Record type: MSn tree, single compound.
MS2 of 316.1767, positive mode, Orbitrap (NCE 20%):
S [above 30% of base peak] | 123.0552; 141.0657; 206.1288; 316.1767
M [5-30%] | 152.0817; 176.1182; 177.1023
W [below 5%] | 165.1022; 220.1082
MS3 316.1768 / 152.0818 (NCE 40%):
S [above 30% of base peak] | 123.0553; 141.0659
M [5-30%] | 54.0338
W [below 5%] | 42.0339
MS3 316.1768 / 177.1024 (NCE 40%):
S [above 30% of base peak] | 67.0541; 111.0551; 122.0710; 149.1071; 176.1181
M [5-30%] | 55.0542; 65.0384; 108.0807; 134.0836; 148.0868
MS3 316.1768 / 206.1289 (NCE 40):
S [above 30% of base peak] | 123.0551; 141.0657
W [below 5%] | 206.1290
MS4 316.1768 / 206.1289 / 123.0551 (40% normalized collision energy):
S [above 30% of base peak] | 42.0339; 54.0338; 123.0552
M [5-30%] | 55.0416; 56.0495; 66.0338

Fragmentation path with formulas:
C16H22N5O2+, minus C9H12N2O gives C7H10N3O+
C16H22N5O2+, minus C6H9N3O gives C10H13N2O+
C16H22N5O2+, minus C5H6N2O gives C11H16N3O+, minus C5H9N gives C6H7N2O+
ADDUCT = [M+H]+
FORMULA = C16H21N5O2
NAME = 3-{[1-(1,3-dimethyl-1H-pyrazole-5-carbonyl)pyrrolidin-3-yl]methoxy}-6-methylpyridazine
SMILES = Cc1ccc(OCC2CCN(C(=O)c3cc(C)nn3C)C2)nn1
